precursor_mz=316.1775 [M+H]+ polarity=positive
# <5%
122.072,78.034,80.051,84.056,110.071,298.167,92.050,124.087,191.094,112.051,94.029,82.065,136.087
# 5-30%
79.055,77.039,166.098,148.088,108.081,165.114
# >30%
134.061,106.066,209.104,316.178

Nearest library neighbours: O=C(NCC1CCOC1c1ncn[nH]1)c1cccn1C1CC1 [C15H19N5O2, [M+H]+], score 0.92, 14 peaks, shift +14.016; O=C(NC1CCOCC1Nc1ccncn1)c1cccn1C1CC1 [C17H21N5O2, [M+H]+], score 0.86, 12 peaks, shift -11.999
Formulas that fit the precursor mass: C16H21N5O2 (+2.2 ppm), C8H26ClN9S (-5.8 ppm), C11H27FN3O4P (-6.7 ppm); 24 CHNOPSFCl formulas within 10 ppm
Deduce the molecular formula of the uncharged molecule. C16H21N5O2
Main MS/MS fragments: 209.104 C9H13N4O2+, 134.061 C8H8NO+, 106.066 C7H8N+
What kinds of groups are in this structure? amide
Name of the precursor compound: 1-cyclopropyl-N-{[(2R,5S)-5-(3-methyl-1H-1,2,4-triazol-5-yl)oxolan-2-yl]methyl}-1H-pyrrole-2-carboxamide
Output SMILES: C1(c2nc(C)n[nH]2)CCC(CNC(=O)c2cccn2C2CC2)O1
Instrument: Bruker timsTOF Pro 2
Which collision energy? stepped 20/40/60 eV
CCS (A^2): 174.5
